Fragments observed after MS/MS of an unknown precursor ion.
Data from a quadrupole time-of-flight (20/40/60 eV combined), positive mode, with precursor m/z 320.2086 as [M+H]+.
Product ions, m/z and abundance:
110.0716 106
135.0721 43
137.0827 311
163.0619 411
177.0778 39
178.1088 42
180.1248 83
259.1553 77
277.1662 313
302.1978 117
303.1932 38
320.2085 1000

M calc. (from [M+H]+): 320.2086 - 1.0073 = 319.2013 Da
Exam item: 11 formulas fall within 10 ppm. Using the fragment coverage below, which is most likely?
C16H25N5O2 +1.6 ppm, 92%
C11H26ClN9 +4.2 ppm, 35%
C14H24F3N5 +9.2 ppm, 32%
m/z 302.1978 fits C16H25N5O2 (as C16H24N5O+) and rules out C11H26ClN9.
The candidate C16H25N5O2 wins on explained fragment intensity; error +1.6 ppm, RDBE 7.
Main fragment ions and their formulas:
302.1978 C16H24N5O+, loss of water (H2O)
277.1662 C14H21N4O2+, loss of C2H5N
163.0619 C7H7N4O+, loss of C9H19NO
137.0827 C6H9N4+, loss of C10H17NO2
110.0716 C5H8N3+, loss of C11H18N2O2
Here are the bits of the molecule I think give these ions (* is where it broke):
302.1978 *C(C)CC(CC(=O)Nc1cnc(N2CCNCC2)nc1)C(*)C
These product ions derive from CC1CC(CC(=O)Nc2cnc(N3CCNCC3)nc2)C(C)O1, molecular formula C16H25N5O2.
